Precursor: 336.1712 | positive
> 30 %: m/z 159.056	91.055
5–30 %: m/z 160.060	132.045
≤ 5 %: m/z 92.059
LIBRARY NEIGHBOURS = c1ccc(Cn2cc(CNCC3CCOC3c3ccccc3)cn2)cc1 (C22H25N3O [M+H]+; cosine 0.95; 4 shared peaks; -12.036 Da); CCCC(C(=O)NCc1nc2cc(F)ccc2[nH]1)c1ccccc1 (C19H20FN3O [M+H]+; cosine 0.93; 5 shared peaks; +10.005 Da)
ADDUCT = [M+H]+
CANDIDATE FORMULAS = C15H24F3N3S (-1.1 ppm), C20H21N3O2 (+1.6 ppm), C8H24F2N7O3P (-2.1 ppm), C16H27ClFNO3 (-7.2 ppm); 36 CHNOPSFCl formulas within 10 ppm
FORMULA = C20H21N3O2
DIAGNOSTIC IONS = 91.055 = benzyl/tropylium
GROUPS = amide, benzene ring
SMILES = CC(C)N(Cc1ccccc1)C(=O)Cn1ncc2ccccc2c1=O
INSTRUMENT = Bruker timsTOF Pro 2
COLLISION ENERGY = 40 eV
CCS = 178.6
